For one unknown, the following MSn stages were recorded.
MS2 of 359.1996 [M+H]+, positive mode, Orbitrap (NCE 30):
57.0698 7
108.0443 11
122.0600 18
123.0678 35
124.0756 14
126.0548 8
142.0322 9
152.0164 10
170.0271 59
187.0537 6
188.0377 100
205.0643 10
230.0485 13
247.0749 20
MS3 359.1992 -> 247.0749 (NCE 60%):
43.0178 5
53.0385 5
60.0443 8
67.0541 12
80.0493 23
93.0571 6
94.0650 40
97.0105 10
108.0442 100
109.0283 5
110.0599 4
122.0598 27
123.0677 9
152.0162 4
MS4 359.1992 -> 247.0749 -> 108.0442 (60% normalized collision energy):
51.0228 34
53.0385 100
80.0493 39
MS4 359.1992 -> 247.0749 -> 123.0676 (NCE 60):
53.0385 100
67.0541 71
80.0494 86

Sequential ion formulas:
C17H31N2O4S+ -(C8H16)-> C9H15N2O4S+ -(C3H9NO3S)-> C6H6NO+
C17H31N2O4S+ -(C8H16)-> C9H15N2O4S+ -(C2H6NO3S)-> C7H9NO+
formula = C17H30N2O4S
smiles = CC(=O)N1CC2(C1)C(C(=O)NC(C)(C)CC(C)(C)C)CCS2(=O)=O
